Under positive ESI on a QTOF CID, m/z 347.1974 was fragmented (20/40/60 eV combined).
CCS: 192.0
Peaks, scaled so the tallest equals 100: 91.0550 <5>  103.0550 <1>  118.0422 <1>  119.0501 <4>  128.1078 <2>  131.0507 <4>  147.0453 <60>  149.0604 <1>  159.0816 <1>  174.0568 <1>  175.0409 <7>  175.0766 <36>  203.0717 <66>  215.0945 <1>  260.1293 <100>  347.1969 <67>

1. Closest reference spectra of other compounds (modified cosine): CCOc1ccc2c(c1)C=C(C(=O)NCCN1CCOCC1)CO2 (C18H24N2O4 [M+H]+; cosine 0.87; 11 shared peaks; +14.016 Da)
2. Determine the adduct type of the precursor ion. [M+H]+
3. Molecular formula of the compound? C19H26N2O4
4. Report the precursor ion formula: C19H27N2O4+
5. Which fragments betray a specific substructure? 91.0550 = benzyl/tropylium
6. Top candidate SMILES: CCOc1ccc2c(c1)C=C(C(=O)NCC(C)N1CCOCC1)CO2
